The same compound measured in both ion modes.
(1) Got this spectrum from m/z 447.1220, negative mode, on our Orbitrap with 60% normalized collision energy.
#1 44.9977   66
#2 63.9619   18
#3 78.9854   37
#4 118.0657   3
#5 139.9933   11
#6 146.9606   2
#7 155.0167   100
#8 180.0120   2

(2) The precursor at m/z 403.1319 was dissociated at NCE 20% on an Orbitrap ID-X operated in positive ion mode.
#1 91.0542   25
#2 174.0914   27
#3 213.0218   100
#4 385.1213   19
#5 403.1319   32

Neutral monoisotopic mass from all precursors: 402.1238 from 447.1220 as [M+HCOO]-, 402.1246 from 403.1319 as [M+H]+.
FORMULA	C20H22N2O5S
FRAGMENTS	from the [M+HCOO]- precursor, 155.0167 C7H7O2S-; 139.9933 C6H4O2S-; 118.0657 C8H8N-; 78.9854 CH3O2S-; 63.9619 O2S-
SMILES	COc1ccc(S(C)(=O)=O)cc1C(=O)NC1CCN(Cc2ccccc2)C1=O
